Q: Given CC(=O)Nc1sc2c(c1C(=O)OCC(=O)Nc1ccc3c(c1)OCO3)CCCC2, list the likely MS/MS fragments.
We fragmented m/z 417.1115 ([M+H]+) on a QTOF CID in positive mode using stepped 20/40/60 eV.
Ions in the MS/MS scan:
148.0397  4 / 152.0538  4 / 167.0860  6 / 180.0487  77 / 182.0451  5 / 196.0615  17 / 222.0589  100 / 224.0555  6
CCS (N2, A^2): 199.2
